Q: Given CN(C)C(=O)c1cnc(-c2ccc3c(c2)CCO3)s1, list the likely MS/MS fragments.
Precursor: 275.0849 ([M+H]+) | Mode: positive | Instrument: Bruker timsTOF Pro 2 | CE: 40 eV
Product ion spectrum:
72.0439(38)(C3H6NO+) 73.0102(4) 84.9741(5) 91.0542(6)(C7H7+) 96.0443(14) 130.0324(15) 145.0526(11) 146.0603(40) 158.0604(4) 163.0218(100) 165.0191(5) 174.0554(5) 189.0248(5)(C10H7NOS+) 202.0325(40)(C11H8NOS+) 204.0480(24)(C11H10NOS+) 218.0642(5) 230.0271(6)(C12H8NO2S+) 232.0426(7)(C12H10NO2S+) 260.0604(10)(C13H12N2O2S+) 275.0854(74)(C14H15N2O2S+)
CCS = 162.9
